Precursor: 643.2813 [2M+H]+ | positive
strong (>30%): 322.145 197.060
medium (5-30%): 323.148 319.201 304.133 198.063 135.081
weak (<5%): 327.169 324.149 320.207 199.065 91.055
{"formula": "C20H19NO3", "smiles": "C#CC1(O)CCN(C(=O)c2ccccc2Oc2ccccc2)CC1", "instrument": "Bruker timsTOF Pro 2", "collision_energy": "20/40/60 eV combined", "ccs": "251.4"}
